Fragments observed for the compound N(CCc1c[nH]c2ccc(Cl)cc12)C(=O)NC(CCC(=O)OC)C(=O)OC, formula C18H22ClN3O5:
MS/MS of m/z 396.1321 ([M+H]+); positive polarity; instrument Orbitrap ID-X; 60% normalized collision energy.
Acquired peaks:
SMALL PEAKS, below 5%: [98.060 [C5H8NO+], 144.077]
MID-SIZE PEAKS, 5-30%: [116.070 [C5H10NO2+], 56.049 [C3H6N+], 178.042 [C10H9ClN+], 143.073 [C10H9N+], 144.065 [C6H10NO3+]]
BIG PEAKS, above 30% of base peak: [84.044 [C4H6NO+]]
